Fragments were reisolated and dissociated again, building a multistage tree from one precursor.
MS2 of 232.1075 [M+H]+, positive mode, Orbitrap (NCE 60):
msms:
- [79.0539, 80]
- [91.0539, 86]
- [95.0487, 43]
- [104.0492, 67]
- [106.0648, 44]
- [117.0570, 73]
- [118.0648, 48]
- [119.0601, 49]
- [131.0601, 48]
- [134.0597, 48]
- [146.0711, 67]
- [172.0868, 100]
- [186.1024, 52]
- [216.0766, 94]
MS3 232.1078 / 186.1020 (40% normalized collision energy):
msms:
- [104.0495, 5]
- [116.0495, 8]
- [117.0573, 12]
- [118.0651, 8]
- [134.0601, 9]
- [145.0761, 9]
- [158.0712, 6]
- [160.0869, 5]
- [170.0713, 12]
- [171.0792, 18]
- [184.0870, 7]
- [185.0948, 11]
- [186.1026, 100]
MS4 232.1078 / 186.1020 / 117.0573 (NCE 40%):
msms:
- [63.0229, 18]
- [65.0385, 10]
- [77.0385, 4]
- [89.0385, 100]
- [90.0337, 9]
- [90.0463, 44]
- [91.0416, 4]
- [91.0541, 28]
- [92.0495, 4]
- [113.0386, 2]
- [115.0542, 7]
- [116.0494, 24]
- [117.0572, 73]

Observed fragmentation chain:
C12H14N3O2+, minus CH2O2 gives C11H12N3+
Formula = C12H13N3O2
Smiles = Cc1nn(C)c2nc(C3CC3)cc(C(=O)O)c12
